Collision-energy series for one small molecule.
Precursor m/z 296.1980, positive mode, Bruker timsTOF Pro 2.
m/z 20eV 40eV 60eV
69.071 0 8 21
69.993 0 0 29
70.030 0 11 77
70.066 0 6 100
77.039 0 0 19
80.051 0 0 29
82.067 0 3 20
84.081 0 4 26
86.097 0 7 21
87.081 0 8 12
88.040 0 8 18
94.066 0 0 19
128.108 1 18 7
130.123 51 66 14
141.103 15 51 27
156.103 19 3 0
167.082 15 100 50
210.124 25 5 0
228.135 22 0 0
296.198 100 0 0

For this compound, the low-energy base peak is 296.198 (C15H26N3O3+) and the high-energy base peak is 70.066 (C4H8N+).
Q: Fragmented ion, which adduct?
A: [M+H]+
Q: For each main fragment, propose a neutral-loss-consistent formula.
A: 228.135 C10H18N3O3+, 210.124 C10H16N3O2+, 167.082 C8H11N2O2+, 156.103 C8H14NO2+, 141.103 C7H13N2O+, 130.123 C7H16NO+, 128.108 C7H14NO+, 94.066 C6H8N+
Q: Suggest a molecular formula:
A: C15H25N3O3
Q: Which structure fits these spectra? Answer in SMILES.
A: CCC1(C)CN(C(=O)Nc2cc(C(C)(C)C)on2)CCO1
